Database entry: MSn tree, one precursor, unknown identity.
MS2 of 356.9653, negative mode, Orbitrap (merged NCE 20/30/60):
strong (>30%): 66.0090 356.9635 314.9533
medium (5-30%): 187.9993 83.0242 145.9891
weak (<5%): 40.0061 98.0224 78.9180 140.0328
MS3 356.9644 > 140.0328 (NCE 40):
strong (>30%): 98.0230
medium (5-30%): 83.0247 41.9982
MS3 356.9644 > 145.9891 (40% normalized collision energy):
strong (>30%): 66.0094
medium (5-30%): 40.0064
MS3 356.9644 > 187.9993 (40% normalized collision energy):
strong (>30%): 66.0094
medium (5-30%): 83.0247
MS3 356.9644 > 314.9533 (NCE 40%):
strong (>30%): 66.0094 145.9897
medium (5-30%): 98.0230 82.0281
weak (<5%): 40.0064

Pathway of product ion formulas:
C11H10BrN4O3S- -(C2H2O)-> C9H8BrN4O2S-
Adduct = [M-H]-
Formula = C11H11BrN4O3S
Smiles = O=S(=O)(Cc1ccc(Br)cc1)c1nc(NC(C)=O)n[nH]1
Name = N-{3-[(4-bromobenzyl)sulfonyl]-1H-1,2,4-triazol-5-yl}acetamide
